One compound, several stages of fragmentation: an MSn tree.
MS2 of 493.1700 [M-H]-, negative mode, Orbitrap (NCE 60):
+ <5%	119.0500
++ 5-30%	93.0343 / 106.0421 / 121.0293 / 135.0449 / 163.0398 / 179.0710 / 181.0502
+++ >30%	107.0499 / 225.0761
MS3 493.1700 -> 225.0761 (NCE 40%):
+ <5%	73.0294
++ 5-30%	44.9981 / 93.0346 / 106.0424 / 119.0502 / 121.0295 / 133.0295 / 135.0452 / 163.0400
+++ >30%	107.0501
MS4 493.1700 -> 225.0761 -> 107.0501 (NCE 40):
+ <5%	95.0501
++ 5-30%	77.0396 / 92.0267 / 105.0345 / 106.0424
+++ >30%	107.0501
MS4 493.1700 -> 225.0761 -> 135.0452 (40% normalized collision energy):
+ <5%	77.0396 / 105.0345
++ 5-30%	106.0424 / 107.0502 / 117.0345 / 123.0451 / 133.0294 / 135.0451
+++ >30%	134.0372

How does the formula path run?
C24H29O11- -(C13H16O6)-> C11H13O5- -(C4H6O4)-> C7H7O-
C24H29O11- -(C13H16O6)-> C11H13O5- -(C3H6O3)-> C8H7O2-
1. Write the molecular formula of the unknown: C24H30O11
2. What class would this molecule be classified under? Organooxygen compounds / Carbohydrates and carbohydrate conjugates
3. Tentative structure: c1cc(CC(O)(C(=O)OCc2ccc(OC3OC(CO)C(O)C(O)C3O)cc2)C(C)O)ccc1O
4. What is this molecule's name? challenge-204
